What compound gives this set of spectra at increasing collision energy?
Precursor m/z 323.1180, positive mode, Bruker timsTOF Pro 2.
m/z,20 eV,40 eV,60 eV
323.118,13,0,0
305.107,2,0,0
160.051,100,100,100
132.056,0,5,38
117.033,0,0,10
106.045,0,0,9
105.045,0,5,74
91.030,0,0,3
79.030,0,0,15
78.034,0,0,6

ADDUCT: [M+H]+
FORMULA: C14H18N4O3S
SMILES: Cc1nn2cccnc2c1C(=O)NCC1(S(C)(=O)=O)CCC1
